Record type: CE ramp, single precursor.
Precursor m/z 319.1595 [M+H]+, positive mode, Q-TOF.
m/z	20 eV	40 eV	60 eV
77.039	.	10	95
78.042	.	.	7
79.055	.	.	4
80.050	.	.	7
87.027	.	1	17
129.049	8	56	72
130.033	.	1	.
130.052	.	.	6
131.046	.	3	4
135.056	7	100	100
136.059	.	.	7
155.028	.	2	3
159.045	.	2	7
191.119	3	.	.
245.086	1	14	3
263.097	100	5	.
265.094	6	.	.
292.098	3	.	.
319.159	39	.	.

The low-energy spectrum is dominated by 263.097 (C12H15N4OS+), the high-energy spectrum by 135.056 (C7H7N2O+).
Q: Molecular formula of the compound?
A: C16H22N4OS
Q: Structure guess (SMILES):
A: Cc1nc(NC(=O)c2cc(C3CC3)n(C(C)(C)C)n2)sc1C
